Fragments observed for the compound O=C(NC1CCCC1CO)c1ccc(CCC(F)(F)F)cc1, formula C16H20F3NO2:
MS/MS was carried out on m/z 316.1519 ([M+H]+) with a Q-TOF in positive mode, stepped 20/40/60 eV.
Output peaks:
[
79.054,0.03 C6H7+
81.070,0.13 C6H9+
83.029,0.03
91.054,0.05 C7H7+
98.096,0.13 C6H12N+
109.045,0.76
173.058,0.09 C9H8F3+
201.053,1.00 C10H8F3O+
218.079,0.09 C10H11F3NO+
219.073,0.02
298.142,0.10 C16H19F3NO+
316.152,0.34 C16H21F3NO2+
]
